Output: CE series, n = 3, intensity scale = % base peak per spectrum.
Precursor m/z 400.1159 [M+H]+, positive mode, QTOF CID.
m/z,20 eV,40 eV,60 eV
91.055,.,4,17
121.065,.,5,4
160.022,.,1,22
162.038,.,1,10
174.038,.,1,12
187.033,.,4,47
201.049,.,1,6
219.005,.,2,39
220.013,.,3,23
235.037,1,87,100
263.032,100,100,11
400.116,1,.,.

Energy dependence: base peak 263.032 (C12H11N2OS2+) at low CE -> 235.037 (C11H11N2S2+) at high CE.
Which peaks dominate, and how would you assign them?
263.032 C12H11N2OS2+; 235.037 C11H11N2S2+; 219.005 C10H7N2S2+; 187.033 C10H7N2S+; 174.038 C10H8NS+; 162.038 C9H8NS+; 160.022 C9H6NS+; 91.055 C7H7+
From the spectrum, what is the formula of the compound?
C20H21N3O2S2
Annotated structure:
COc1ccccc1CNC(=O)CSc1ncnc2sc3c(c12)CCCC3
